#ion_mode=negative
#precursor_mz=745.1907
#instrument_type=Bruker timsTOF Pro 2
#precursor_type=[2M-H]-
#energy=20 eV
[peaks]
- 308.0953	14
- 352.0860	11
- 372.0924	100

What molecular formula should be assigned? C16H20FNO6S. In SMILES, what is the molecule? CCS(=O)(=O)c1ccc(F)c(C(=O)N(CC(=O)O)C2CCOCC2)c1.
